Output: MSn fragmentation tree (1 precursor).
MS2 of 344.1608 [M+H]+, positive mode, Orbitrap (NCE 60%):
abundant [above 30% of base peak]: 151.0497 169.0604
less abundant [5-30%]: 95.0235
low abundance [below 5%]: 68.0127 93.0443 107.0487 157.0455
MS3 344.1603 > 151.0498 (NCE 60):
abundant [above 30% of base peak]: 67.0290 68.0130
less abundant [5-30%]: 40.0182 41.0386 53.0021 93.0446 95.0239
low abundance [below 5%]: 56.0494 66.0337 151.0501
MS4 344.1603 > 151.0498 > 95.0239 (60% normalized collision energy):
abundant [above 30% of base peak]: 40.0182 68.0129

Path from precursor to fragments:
C18H22N3O4+ -(C11H15NO2)-> C7H7N2O2+ -(C3H4O)-> C4H3N2O+
What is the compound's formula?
C18H21N3O4
Structure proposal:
CCCCOC(=O)c1ccc(NC(=O)c2cc3n(n2)CCCO3)cc1
